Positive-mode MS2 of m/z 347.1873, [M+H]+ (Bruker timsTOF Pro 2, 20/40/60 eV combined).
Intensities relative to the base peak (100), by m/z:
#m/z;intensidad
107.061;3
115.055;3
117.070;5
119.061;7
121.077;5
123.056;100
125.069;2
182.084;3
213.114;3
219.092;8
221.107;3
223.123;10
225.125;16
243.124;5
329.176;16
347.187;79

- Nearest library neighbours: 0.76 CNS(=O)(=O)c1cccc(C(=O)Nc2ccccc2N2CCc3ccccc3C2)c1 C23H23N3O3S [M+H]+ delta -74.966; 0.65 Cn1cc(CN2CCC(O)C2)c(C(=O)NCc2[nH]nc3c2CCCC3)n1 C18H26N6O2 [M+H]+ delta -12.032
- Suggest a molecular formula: C21H22N4O
- Precursor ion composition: C21H23N4O+
- Predicted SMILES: Cc1[nH]nc(C(=O)Nc2ccccc2N2CCc3ccccc3C2)c1C
